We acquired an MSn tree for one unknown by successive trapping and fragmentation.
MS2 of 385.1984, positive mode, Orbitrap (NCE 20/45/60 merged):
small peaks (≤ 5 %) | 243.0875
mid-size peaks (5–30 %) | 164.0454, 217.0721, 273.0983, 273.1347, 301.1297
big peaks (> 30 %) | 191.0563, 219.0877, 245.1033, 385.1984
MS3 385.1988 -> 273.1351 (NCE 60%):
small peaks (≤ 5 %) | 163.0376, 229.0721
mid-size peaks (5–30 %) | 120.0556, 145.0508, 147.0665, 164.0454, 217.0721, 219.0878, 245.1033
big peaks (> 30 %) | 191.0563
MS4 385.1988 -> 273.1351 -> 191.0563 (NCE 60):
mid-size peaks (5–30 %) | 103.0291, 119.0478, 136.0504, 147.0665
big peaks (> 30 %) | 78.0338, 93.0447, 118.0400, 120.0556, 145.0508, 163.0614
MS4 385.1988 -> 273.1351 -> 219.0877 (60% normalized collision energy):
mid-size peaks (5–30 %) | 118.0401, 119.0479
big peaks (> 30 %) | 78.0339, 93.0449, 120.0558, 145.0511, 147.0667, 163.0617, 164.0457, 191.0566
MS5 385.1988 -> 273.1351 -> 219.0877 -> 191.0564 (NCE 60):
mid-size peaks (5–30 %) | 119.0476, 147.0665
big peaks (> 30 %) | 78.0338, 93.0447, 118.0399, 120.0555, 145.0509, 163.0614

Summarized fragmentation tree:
C19H25N6O3+ -(C5H8N2O)-> C14H17N4O2+ -(C6H10)-> C8H7N4O2+
C19H25N6O3+ -(C5H8N2O)-> C14H17N4O2+ -(C4H6)-> C10H11N4O2+ -(C2H4)-> C8H7N4O2+
Adduct	[M+H]+
Formula	C19H24N6O3
Smiles	c12ncc(C(=O)O)cc1nc(N1CCC(c3nc(C(C)C)no3)CC1)n2CC
